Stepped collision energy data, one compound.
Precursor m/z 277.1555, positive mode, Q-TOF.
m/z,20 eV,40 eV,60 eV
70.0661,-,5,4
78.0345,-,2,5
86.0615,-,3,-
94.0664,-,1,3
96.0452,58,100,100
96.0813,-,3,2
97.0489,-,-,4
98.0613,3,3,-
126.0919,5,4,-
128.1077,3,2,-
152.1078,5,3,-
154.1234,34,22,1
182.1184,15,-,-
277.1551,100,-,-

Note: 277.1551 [C15H21N2O3+] is the top peak at low CE, replaced by 96.0452 [C5H6NO+] once the energy is high.
adduct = [M+H]+
fragments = 182.1184 C10H16NO2+; 154.1234 C9H16NO+; 96.0452 C5H6NO+
formula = C15H20N2O3
smiles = CC(Oc1cccnc1)C(=O)N1CCOCC1C1CC1
